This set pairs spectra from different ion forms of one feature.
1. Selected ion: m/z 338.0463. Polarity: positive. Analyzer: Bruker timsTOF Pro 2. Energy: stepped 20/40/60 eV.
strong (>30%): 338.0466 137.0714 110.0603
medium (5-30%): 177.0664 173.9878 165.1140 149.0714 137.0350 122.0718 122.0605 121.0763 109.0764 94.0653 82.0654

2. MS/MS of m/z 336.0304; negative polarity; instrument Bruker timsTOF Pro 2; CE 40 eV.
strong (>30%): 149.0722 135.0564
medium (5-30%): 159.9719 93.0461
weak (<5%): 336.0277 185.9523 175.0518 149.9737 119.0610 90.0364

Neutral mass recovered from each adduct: 337.0390 from 338.0463 as [M+H]+, 337.0377 from 336.0304 as [M-H]-.
Formula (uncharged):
C15H13Cl2N3O2
What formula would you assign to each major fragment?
from the [M-H]- precursor, 185.9523 C7H2Cl2NO-; 159.9719 C6H4Cl2N-; 149.0722 C8H9N2O-; 135.0564 C7H7N2O-; 93.0461 C5H5N2-
Top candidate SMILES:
O=C(Cn1cnc2c(c1=O)CCC2)Nc1ccc(Cl)c(Cl)c1
